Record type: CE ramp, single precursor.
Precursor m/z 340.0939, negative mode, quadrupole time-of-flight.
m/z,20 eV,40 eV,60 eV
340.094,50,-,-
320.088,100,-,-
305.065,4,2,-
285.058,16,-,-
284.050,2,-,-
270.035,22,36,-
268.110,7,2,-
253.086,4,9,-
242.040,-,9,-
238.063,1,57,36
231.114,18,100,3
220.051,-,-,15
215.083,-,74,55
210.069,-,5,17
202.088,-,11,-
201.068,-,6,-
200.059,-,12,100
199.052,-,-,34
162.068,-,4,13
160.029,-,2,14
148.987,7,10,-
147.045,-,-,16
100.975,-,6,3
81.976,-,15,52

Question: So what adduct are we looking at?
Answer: [M-H]-
Question: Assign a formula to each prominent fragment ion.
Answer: 320.088 C15H15FN3O2S-; 285.058 C14H11N3O2S-; 147.045 C9H7O2-
Question: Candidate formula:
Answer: C15H17F2N3O2S
Question: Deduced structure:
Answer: C(Nc1nnc(C(F)F)s1)c1cc(CC=C)c(OC)c(OC)c1
